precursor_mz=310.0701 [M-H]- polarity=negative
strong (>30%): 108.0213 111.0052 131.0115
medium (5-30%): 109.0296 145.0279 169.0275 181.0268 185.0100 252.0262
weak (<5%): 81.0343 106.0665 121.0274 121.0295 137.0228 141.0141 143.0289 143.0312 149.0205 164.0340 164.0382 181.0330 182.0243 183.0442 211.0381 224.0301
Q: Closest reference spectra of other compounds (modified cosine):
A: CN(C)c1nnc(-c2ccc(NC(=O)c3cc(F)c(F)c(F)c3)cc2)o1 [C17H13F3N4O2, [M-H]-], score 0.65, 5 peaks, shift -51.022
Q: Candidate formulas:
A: C15H12F3NO3 (+1.4 ppm), C12H13N3O7 (+6.5 ppm), C8H17F4N3OS2 (+7.9 ppm); 60 CHNOPSFCl formulas within 10 ppm
Q: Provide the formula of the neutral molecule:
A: C15H12F3NO3
Q: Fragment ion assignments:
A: 131.0115 C6H2F3-; 111.0052 C6HF2-; 108.0213 C6H4O2-
Q: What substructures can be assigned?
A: amide; phenol; benzene ring; aryl fluoride
Q: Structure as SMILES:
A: CN(Cc1cc(F)c(F)c(F)c1)C(=O)c1cc(O)cc(O)c1
Q: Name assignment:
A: 3,5-dihydroxy-N-methyl-N-[(3,4,5-trifluorophenyl)methyl]benzamide
Q: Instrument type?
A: Bruker timsTOF Pro 2
Q: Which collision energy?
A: 60 eV
Q: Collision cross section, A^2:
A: 171.0
